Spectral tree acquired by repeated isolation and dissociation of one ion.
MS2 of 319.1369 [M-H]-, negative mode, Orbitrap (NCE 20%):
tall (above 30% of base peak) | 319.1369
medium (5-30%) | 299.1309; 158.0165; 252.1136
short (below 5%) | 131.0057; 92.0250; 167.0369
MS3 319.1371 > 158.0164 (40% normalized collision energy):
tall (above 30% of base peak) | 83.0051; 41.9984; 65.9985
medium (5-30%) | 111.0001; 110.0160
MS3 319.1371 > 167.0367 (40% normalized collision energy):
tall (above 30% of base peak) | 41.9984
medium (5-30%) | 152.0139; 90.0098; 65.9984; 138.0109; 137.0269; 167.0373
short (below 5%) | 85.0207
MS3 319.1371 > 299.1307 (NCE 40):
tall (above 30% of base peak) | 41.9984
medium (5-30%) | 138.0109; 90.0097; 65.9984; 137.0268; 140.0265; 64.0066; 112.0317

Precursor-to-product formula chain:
C16H17F2N4O- -(FH)-> C16H16FN4O-
formula	C16H18F2N4O
smiles	Cc1ccccc1CC1CN(C(=O)Nc2cnn(C(F)F)c2)C1
